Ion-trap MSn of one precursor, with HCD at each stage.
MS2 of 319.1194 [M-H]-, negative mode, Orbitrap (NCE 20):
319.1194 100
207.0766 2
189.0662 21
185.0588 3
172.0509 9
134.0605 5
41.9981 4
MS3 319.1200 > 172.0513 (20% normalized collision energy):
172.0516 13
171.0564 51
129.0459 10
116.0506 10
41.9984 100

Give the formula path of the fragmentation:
C18H15N4O2- -(C9H9NO)-> C9H6N3O-
Q: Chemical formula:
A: C18H16N4O2
Q: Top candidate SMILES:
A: NC(=O)c1cccc(CCNC(=O)c2ccc3nccnc3c2)c1
